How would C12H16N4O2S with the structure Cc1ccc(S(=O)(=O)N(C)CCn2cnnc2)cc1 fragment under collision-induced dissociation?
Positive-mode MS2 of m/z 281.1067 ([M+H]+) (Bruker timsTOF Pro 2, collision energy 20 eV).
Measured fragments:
over 30% | 212.0747 [C10H14NO2S+]
5 to 30% | 91.0546 [C7H7+] 155.0165 [C7H7O2S+] 281.1070 [C12H17N4O2S+]
